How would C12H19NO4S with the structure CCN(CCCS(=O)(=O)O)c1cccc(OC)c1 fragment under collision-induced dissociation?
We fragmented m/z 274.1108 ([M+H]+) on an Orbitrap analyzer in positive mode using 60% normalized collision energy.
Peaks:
Major: m/z 136.076
Moderate: m/z 123.068,124.076,151.099
Minor: m/z 94.065,108.057,137.083,150.091,152.107,164.107
